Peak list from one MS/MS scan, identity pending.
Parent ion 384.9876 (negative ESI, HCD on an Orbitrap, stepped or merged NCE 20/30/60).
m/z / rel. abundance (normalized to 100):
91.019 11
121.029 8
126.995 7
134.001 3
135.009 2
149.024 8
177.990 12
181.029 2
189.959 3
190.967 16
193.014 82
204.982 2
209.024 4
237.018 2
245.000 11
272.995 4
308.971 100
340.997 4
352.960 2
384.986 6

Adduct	[M-H]-
Neutral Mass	385.9960
Precursor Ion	C16H11Cl2O7-
Fragments	340.997 C15H11Cl2O5-; 308.971 C14H7Cl2O4-; 272.995 C14H6ClO4-; 190.967 C7H5Cl2O2-; 189.959 C7H4Cl2O2-; 149.024 C8H5O3-; 121.029 C7H5O2-; 91.019 C6H3O-
Neutral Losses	CO2 (carbon dioxide) to 340.997
Formula	C16H12Cl2O7
Rdbe	10
Class	Benzenoids > Benzene and substituted derivatives > Benzophenones
Groups	carboxylic acid; ketone; phenol; methoxy; benzene ring; aryl chloride
Smiles	COc1c(Cl)c(C)c(Cl)c(O)c1C(=O)c1c(O)cc(O)cc1C(=O)O
